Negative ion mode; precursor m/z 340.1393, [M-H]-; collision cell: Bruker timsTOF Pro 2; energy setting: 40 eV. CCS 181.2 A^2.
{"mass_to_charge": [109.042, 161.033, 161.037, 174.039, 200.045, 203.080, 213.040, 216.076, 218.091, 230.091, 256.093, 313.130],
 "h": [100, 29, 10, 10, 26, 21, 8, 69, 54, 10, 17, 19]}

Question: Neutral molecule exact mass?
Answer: 341.1463
Question: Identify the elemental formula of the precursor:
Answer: C15H17F3N5O-
Question: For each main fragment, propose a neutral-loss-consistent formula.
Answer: 218.091 C9H11F3N3-, 161.033 C6H4F3N2-, 109.042 C5H5N2O-
Question: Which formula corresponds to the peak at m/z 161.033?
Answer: C6H4F3N2-
Question: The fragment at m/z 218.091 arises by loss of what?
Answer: C6H6N2O
Question: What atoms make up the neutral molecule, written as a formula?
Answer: C15H18F3N5O
Question: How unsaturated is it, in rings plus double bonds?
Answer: 8
Question: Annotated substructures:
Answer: tertiary amine; piperidine; pyrazole; trifluoromethyl
Question: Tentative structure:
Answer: FC(F)(F)c1cc(C2CCCN(Cc3nnc(C4CC4)o3)C2)n[nH]1
Question: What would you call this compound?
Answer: 1-[(5-cyclopropyl-1,3,4-oxadiazol-2-yl)methyl]-3-[5-(trifluoromethyl)-1H-pyrazol-3-yl]piperidine
